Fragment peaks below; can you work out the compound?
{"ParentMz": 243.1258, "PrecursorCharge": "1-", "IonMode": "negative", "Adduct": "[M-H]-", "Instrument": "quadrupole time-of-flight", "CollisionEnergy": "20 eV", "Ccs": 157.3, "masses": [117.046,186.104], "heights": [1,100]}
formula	C13H16N4O
smiles	CNC(=O)N1CCCC1c1nc2ccccc2[nH]1
